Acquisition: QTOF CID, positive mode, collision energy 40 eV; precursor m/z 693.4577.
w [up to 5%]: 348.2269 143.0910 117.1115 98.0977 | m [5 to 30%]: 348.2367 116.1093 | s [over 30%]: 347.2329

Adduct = [2M+H]+
Formula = C20H30N2O3
Precursor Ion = C40H61N4O6+
Smiles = COc1cccc(C2(CNC(=O)N3CCC(CCO)C3)CCCC2)c1
